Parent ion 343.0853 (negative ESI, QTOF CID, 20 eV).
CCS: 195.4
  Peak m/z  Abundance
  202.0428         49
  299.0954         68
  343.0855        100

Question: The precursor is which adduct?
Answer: [M-H]-
Question: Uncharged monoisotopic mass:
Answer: 344.0928
Question: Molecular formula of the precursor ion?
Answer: C18H16ClN2O3-
Question: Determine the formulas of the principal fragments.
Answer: 299.0954 C17H16ClN2O-; 202.0428 C12H9ClN-
Question: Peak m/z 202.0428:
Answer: C12H9ClN-
Question: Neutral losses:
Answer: CO2 (carbon dioxide) to 299.0954
Question: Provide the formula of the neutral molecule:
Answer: C18H17ClN2O3
Question: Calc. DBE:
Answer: 11
Question: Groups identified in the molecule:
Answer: carboxylic acid; amide; benzene ring; pyridine; pyrrolidine; aryl chloride
Question: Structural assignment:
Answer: O=C(O)C1CCN(C(=O)c2cc(C3CC3)nc3ccc(Cl)cc23)C1
Question: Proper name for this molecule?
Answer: 1-(6-chloro-2-cyclopropylquinoline-4-carbonyl)pyrrolidine-3-carboxylic acid
